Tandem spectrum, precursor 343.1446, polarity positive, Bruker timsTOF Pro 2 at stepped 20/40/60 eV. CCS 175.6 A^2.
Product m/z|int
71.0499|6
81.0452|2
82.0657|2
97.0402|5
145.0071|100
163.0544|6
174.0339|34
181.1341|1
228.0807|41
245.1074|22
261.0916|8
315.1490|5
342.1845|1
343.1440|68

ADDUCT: [M+H]+
NEUTRAL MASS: 342.1362
PRECURSOR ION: C14H23N4O4S+
FRAGMENTS: 315.1490 C13H23N4O3S+, 261.0916 C10H17N2O4S+, 245.1074 C9H17N4O2S+, 228.0807 C9H14N3O2S+, 145.0071 C4H5N2O2S+, 71.0499 C4H7O+
NEUTRAL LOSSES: CO (carbon monoxide) to 315.1490
FORMULA: C14H22N4O4S
RDBE: 6
GROUPS: amide; sulfonamide; piperidine; pyrazole
SMILES: Cn1cc(S(=O)(=O)N2CCC(NC(=O)C3CCCO3)CC2)cn1
